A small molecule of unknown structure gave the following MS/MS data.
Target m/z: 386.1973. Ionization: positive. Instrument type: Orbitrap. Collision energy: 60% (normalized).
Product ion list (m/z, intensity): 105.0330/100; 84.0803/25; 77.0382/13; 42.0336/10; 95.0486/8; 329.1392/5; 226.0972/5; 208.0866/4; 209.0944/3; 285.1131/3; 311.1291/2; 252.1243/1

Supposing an [M+H]+ ion, M works out to 386.1973 - 1.0073 = 385.1900 Da.
28 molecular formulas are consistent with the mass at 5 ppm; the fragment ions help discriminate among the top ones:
C23H23N5O -0.6 ppm, 100%
C15H27N7O3S +1.1 ppm, 94%
C20H24FN5O2 -3.6 ppm, 94%
Looks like C23H23N5O is the answer: fragments fit, -0.6 ppm, RDBE 15.
Breaking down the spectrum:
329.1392 C20H17N4O+, loss of C3H7N
84.0803 C5H10N+, loss of C18H14N4O
77.0382 C6H5+, loss of C17H19N5O; phenyl
42.0336 C2H4N+, loss of C21H20N4O
Proposed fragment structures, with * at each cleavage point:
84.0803 *CCN(C)CC*
77.0382 *c1ccccc1
Formula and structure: C23H23N5O; Cc1ccc2nc(N3CCN(C)CC3)c(-c3noc(-c4ccccc4)n3)cc2c1
